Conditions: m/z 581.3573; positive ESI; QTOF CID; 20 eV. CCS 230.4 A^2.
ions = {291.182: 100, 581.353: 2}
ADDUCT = [2M+H]+
NEUTRAL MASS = 290.1743
FORMULA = C15H22N4O2
PRECURSOR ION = C30H45N8O4+
FRAGMENTS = 291.182 C15H23N4O2+
